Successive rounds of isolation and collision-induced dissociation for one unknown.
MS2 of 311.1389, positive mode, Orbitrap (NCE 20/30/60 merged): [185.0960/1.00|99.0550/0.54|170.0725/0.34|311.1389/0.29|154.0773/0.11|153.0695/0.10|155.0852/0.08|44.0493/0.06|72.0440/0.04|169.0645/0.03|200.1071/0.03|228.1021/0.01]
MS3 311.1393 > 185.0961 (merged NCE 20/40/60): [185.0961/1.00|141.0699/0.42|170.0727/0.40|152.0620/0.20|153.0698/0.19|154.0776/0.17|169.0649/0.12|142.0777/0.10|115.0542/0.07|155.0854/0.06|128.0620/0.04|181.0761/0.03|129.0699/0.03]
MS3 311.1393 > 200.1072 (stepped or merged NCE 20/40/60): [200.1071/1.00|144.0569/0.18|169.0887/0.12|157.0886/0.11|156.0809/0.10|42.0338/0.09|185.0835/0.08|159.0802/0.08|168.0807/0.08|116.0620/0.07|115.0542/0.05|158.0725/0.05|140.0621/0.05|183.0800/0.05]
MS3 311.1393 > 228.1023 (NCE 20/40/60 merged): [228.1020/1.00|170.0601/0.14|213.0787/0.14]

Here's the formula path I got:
C18H19N2O3+ -(C5H6N2O2)-> C13H13O+
C18H19N2O3+ -(C5H5NO2)-> C13H14NO+
C18H19N2O3+ -(C4H5NO)-> C14H14NO2+
Q: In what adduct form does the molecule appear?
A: [M+H]+
Q: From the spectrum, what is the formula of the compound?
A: C18H18N2O3
Q: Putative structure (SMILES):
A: COc1ccc2cc(C(C)C(=O)Nc3cc(C)on3)ccc2c1
Q: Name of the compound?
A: 2-(6-methoxy-2-naphthyl)-N-(5-methyl-3-isoxazolyl)propanamide
